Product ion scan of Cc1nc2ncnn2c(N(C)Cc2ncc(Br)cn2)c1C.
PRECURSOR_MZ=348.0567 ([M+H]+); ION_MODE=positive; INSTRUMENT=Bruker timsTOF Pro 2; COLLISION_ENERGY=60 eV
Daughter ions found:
high: m/z 108.0564, 148.0752, 149.0829
mid: m/z 81.0454, 95.0362, 105.0452, 109.0517, 120.0566, 121.0641, 123.0797, 132.0566, 134.0725, 135.0675, 159.0684, 162.0785, 176.0934
Ion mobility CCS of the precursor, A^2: 169.6
